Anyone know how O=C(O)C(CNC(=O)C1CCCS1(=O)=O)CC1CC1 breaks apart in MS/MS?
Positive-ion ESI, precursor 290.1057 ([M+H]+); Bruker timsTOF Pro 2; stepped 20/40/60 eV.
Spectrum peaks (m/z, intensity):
over 30%: 79.0545 [C6H7+], 81.0702 [C6H9+], 109.0653 [C7H9O+], 164.0380 [C5H10NO3S+], 244.1011 [C11H18NO3S+], 272.0961 [C12H18NO4S+] | 5 to 30%: 77.0388 [C6H5+], 98.0968 [C6H12N+], 126.0922 [C7H12NO+], 127.0758 [C7H11O2+], 144.1028 [C7H14NO2+], 147.0110 [C5H7O3S+], 176.0382 [C6H10NO3S+], 290.1075 [C12H20NO5S+] | up to 5%: 108.0801 [C7H10N+], 202.0537 [C8H12NO3S+]
Ion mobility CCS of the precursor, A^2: 164.2
